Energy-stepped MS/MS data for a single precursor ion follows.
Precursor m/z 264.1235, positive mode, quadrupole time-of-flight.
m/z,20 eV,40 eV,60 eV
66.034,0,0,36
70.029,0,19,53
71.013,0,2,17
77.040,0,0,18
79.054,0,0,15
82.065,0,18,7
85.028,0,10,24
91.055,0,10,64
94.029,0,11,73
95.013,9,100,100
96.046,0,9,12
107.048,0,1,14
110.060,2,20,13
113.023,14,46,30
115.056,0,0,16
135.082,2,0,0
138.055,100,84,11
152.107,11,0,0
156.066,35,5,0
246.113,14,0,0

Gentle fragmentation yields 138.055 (C7H8NO2+) as the main ion, while stronger fragmentation makes 95.013 (C5H3O2+) the main ion.
- Identify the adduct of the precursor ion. [M+H]+
- What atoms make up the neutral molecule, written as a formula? C14H17NO4
- Write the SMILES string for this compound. Cc1ccccc1OCCNC(=O)C1CC1C(=O)O
